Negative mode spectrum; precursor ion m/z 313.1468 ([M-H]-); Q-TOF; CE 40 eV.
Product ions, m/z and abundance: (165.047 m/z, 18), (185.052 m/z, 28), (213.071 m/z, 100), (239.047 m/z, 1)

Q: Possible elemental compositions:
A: C17H19FN4O (-0.7 ppm), C9H20F2N6O4 (+8.5 ppm), C18H28Cl2 (-8.7 ppm), C11H26N2O6S (+9.3 ppm); 34 CHNOPSFCl formulas within 10 ppm
Q: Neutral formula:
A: C17H19FN4O
Q: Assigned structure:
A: Cc1cc(F)cc2c(N(C)CC(=O)NC(C)C)c(C#N)cnc12
Q: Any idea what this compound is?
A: 2-[(3-cyano-6-fluoro-8-methylquinolin-4-yl)(methyl)amino]-N-(propan-2-yl)acetamide
